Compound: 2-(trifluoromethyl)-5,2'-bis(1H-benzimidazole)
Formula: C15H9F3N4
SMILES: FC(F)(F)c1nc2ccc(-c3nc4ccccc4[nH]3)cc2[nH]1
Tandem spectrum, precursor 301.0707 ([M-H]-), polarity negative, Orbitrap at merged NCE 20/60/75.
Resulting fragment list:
strong (>30%): 301.0702
medium (5-30%): 210.0274 261.0571 281.0635
weak (<5%): 214.0399 216.0557 232.0744 241.0511 300.0618
